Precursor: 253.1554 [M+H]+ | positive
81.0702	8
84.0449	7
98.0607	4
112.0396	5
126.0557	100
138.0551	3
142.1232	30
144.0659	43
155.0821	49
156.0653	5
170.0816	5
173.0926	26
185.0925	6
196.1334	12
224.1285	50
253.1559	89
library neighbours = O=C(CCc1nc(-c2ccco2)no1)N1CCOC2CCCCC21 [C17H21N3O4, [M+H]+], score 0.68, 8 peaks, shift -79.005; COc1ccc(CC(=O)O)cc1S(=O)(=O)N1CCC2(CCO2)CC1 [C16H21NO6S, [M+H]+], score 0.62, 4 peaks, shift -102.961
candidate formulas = C10H21FN2O4 (-1.6 ppm), C13H20N2O3 (+2.9 ppm), C11H17FN6 (-6.9 ppm), C7H21N6O2P (+7.0 ppm); 10 CHNOPSFCl formulas within 10 ppm
formula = C13H20N2O3
precursor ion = C13H21N2O3+
smiles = O=C1CC(C(=O)N2CCOCC2C2CCC2)CN1
instrument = Bruker timsTOF Pro 2
collision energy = 20 eV
